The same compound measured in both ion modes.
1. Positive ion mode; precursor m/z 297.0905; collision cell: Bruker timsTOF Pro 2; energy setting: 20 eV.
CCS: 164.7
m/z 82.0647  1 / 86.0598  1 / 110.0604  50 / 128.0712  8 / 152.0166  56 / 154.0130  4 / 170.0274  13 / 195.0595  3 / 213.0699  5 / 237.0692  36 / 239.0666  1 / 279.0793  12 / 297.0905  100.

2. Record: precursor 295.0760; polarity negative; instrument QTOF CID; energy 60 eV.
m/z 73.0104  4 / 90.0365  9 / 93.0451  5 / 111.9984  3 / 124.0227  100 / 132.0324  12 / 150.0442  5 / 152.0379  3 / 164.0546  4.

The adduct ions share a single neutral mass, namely 296.0832 from 297.0905 as [M+H]+; 296.0833 from 295.0760 as [M-H]-.
Molecular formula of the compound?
C13H16N2O4S
Which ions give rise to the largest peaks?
from the [M+H]+ precursor, 279.0793 C13H15N2O3S+, 237.0692 C11H13N2O2S+, 152.0166 C7H6NOS+, 128.0712 C6H10NO2+, 110.0604 C6H8NO+
What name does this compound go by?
2-[4-(2-cyclopropyl-1,3-thiazole-4-carbonyl)morpholin-2-yl]acetic acid
Assigned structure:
O=C(O)CC1CN(C(=O)c2csc(C3CC3)n2)CCO1
